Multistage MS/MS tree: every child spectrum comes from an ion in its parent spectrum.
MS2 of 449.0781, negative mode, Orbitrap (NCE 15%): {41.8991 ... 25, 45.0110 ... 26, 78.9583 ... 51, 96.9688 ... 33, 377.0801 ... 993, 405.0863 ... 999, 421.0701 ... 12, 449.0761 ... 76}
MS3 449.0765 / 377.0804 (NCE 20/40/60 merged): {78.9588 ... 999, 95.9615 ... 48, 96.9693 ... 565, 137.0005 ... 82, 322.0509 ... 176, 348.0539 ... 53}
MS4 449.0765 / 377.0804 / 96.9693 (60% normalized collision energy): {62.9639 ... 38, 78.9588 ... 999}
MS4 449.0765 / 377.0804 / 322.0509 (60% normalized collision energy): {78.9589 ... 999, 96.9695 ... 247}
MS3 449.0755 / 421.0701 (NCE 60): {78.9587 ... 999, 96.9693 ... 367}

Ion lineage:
C17H15FN6O6P-, minus N2 gives C17H15FN4O6P-
Ion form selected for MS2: [M-H]-. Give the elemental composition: C17H16FN6O6P. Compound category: Pyridines and derivatives / Phenylpyridines. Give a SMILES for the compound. Cn1nnc(-c2ccc(-c3ccc(N4CC(COP(=O)(O)O)OC4=O)cc3F)cn2)n1. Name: Tedizolid phosphate.
